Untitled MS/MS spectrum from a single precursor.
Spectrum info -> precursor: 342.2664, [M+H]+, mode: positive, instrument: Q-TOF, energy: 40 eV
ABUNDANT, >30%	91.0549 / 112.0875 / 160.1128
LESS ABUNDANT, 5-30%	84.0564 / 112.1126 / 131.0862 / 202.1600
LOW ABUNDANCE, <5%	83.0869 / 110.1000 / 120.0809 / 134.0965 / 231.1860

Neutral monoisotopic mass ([M+H]+): 342.2664 - 1.0073 = 341.2591 Da
6 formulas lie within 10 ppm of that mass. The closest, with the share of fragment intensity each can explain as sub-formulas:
C17H32FN5O +0.1 ppm, 53%
C20H31N5 +3.5 ppm, 97%
C17H35N5S -6.4 ppm, 51%
Top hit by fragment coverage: C20H31N5 [+3.5 ppm, RDBE 8]
Interpreting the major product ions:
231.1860 C15H23N2+, loss of C5H9N3
202.1600 C14H20N+, loss of C6H12N4
160.1128 C11H14N+, loss of C9H18N4
131.0862 C10H11+, loss of C10H21N5
112.1126 C7H14N+, loss of C13H18N4
112.0875 C5H10N3+, loss of C15H22N2
91.0549 C7H7+, loss of C13H25N5; benzyl/tropylium
84.0564 C3H6N3+, loss of C17H26N2
Bond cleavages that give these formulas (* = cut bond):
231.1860 *CNC1C(C)CN(Cc2ccccc2)CC1C
202.1600 *C1C(C)CN(Cc2ccccc2)CC1C
112.1126 *C1C(C)CN(*)CC1C
112.0875 *c1nnc(C)n1CC
This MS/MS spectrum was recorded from CCn1c(C)nnc1CNC1C(C)CN(Cc2ccccc2)CC1C, which has the formula C20H31N5.
